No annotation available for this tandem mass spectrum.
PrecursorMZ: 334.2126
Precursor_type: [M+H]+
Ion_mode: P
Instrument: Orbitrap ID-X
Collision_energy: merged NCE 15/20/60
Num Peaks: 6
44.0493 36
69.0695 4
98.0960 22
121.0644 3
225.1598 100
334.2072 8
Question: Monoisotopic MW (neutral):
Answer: 333.2052
Question: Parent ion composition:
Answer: C18H28N3O3+
Question: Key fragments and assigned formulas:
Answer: 225.1598 C12H21N2O2+, 98.0960 C6H12N+, 69.0695 C5H9+, 44.0493 C2H6N+
Question: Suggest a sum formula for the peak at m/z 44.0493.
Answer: C2H6N+
Question: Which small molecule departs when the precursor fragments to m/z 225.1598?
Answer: C6H7NO
Question: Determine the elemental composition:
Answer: C18H27N3O3
Question: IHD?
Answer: 7
Question: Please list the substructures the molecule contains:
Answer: urea; pyridine; piperidine
Question: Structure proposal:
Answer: Cc1cc(OCC2CCCN(C(=O)NC3CCOCC3)C2)ccn1
